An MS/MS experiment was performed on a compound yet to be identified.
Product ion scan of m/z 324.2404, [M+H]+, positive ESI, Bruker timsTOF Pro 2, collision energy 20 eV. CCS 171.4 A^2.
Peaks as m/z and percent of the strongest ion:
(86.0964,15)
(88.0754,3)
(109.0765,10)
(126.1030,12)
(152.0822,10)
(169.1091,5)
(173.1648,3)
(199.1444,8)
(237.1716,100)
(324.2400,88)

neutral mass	323.2321
formula	C16H29N5O2
rdbe	5
name	3-[2-(1-methyl-1H-pyrazol-4-yl)ethyl]-1-[2-methyl-2-(morpholin-4-yl)butyl]urea
smiles	CCC(C)(CNC(=O)NCCc1cnn(C)c1)N1CCOCC1
